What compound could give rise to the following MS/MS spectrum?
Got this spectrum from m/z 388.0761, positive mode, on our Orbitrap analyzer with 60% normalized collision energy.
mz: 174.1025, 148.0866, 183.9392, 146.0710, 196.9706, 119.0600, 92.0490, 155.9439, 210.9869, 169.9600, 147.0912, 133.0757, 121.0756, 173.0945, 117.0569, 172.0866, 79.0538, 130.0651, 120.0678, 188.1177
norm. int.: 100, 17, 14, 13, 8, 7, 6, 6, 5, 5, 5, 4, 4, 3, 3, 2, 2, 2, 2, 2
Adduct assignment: [M+H]+. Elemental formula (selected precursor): C17H19BrN5O+. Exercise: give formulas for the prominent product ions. 196.9706 C7H6BrN2+; 183.9392 C6H3BrNO+; 174.1025 C10H12N3+; 148.0866 C8H10N3+; 146.0710 C8H8N3+. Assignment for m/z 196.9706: C7H6BrN2+. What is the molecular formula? C17H18BrN5O. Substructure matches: amide; pyridine; aryl bromide. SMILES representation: CN(C(=O)c1cncc(Br)c1)C1CN(c2cc3c(nn2)CCC3)C1.
